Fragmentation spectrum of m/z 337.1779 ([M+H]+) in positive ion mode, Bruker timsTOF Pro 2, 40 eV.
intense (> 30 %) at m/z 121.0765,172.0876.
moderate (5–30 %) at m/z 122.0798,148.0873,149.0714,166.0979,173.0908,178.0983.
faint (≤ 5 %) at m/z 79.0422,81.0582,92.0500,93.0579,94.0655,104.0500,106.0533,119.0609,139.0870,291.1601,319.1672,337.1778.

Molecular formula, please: C18H20N6O. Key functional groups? amide, aniline nitrogen, benzene ring, pyridine. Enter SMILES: O=C(NCCc1nc(-c2ccccc2)n[nH]1)c1cc(N(C)C)ccn1.
